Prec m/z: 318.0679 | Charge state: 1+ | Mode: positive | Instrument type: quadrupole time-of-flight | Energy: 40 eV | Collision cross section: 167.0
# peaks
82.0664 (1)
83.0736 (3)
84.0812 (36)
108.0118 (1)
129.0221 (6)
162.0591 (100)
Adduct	[M+H]+
Formula	C12H16ClN3O3S
Smiles	CS(=O)(=O)N1CCCCC1C(=O)Nc1ccc(Cl)cn1
